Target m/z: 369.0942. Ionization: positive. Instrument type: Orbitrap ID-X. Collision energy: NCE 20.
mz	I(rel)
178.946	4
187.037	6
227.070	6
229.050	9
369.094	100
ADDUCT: [M+Na]+
CANDIDATE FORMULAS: C18H18O7 (-0.8 ppm), C13H19ClN4O5 (+1.7 ppm), C11H24ClN2O6P (-3.1 ppm); 48 CHNOPSFCl formulas within 5 ppm
FORMULA: C18H18O7
CLASS: Benzenoids > Benzene and substituted derivatives > Benzophenones
SMILES: COC(=O)c1cc(O)cc(OC)c1C(=O)c1c(O)cc(C)cc1OC
NAME: Monomethylsulochrin
